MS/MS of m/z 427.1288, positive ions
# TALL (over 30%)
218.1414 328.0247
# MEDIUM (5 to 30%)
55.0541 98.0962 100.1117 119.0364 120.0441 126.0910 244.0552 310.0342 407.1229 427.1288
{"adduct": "[M+H]+", "candidate_formulas": "C15H16F2N8O5 (+0.8 ppm), C26H22N2S2 (-2.2 ppm), C20H21F3N2O3S (-2.3 ppm), C13H26F3N2O6PS (+3.3 ppm), C16H24ClF5O5 (-4.0 ppm); 131 CHNOPSFCl formulas within 5 ppm", "formula": "C20H21F3N2O3S", "fragments": "328.0247 C14H9F3NO3S+; 310.0342 C14H10F2NO3S+; 218.1414 C13H18N2O+; 126.0910 C7H12NO+; 119.0364 C7H5NO+; 100.1117 C6H14N+; 98.0962 C6H12N+; 55.0541 C4H7+", "smiles": "O=C(c1ccc(NS(=O)(=O)c2cccc(C(F)(F)F)c2)cc1)N1CCCCCC1", "instrument": "Orbitrap ID-X", "collision_energy": "NCE 45%"}
